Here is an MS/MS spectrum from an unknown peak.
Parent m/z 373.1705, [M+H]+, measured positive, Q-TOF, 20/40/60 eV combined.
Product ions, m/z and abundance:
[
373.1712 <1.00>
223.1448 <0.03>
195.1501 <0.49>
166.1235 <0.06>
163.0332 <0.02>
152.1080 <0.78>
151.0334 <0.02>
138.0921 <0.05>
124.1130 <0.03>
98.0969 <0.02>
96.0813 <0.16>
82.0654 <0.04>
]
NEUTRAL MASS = 372.1620
PRECURSOR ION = C19H25N4O2S+
FRAGMENTS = 195.1501 C11H19N2O+, 152.1080 C9H14NO+, 96.0813 C6H10N+
FORMULA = C19H24N4O2S
RDBE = 10
GROUPS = amide, lactam, tertiary amine, benzene ring, piperidine, thiazole
SMILES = O=C(CN1CCC(N2CCCCC2=O)CC1)Nc1nc2ccccc2s1
